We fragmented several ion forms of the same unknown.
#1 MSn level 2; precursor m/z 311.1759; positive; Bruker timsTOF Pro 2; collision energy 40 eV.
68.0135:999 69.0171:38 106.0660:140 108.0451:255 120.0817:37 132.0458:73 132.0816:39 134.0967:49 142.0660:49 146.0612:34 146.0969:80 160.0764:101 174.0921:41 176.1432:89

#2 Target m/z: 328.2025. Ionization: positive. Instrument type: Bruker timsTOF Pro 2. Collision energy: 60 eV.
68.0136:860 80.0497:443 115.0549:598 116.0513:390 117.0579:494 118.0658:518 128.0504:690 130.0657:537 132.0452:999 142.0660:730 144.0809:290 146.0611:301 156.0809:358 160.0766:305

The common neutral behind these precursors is 327.1952 from 311.1759 as [M+H-NH3]+; 327.1952 from 328.2025 as [M+H]+.
{"formula": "C19H25N3O2", "fragments": "from the [M+H]+ precursor, 142.0660 C10H8N+; 132.0452 C8H6NO+; 117.0579 C8H7N+; 115.0549 C9H7+; 68.0136 C3H2NO+", "smiles": "C(C)C1(CC)CN(C(=O)c2cc(C(C)(C)N)no2)c2ccccc21", "name": "2-[5-(3,3-diethyl-2,3-dihydro-1H-indole-1-carbonyl)-1,2-oxazol-3-yl]propan-2-amine"}
